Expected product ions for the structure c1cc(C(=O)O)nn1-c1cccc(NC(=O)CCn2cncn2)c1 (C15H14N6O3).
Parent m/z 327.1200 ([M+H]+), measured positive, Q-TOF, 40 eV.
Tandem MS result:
x = 240.077 rel = 100 | x = 212.046 rel = 17 |
x = 309.110 rel = 16 | x = 169.041 rel = 9 |
x = 202.062 rel = 5 | x = 230.057 rel = 4 |
x = 258.088 rel = 4 | x = 187.051 rel = 3 |
x = 158.073 rel = 3 | x = 186.067 rel = 3 |
x = 184.052 rel = 2
